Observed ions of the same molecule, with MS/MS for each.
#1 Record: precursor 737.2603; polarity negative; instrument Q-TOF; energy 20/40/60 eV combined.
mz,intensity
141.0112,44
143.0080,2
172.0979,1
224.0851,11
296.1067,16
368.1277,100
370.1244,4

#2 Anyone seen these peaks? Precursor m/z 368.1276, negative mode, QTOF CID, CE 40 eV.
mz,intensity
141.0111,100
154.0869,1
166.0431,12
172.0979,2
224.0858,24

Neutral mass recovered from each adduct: 369.1338 from 737.2603 as [2M-H]-; 369.1349 from 368.1276 as [M-H]-.
Molecular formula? C18H24ClNO5. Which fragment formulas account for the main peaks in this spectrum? from the [2M-H]- precursor, 368.1277 C18H23ClNO5-, 296.1067 C15H19ClNO3-, 224.0851 C12H15ClNO-, 141.0112 C7H6ClO-. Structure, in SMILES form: Cc1cc(OC(C)C(=O)N(CCC(=O)O)C2CCOCC2)ccc1Cl. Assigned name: 3-[2-(4-chloro-3-methylphenoxy)-N-(oxan-4-yl)propanamido]propanoic acid.
